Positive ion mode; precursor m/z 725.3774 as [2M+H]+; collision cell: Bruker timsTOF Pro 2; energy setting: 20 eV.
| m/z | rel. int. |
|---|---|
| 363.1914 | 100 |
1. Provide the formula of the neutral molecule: C19H26N2O5
2. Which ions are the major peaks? 363.1914 C19H27N2O5+
